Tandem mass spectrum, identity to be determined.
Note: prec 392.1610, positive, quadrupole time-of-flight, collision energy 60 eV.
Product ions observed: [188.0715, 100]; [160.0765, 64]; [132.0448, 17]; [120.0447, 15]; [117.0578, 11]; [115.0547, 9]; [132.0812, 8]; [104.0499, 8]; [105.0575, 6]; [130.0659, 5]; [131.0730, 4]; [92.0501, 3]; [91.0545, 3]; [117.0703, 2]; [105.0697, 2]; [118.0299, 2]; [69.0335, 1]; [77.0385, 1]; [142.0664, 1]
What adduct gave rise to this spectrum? [M+H]+
Monoisotopic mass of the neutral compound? 391.1532
Parent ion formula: C22H22N3O4+
Major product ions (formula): 188.0715 C11H10NO2+; 160.0765 C10H10NO+; 132.0448 C8H6NO+
Which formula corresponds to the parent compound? C22H21N3O4
Substructures: carboxylic acid; amide; lactam; benzene ring; indole
Putative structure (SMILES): O=C(NC(Cc1c[nH]c2ccccc12)C(=O)O)c1ccc(N2CCCC2=O)cc1
Can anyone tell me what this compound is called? (2S)-3-(1H-indol-3-yl)-2-{[4-(2-oxopyrrolidin-1-yl)phenyl]formamido}propanoic acid
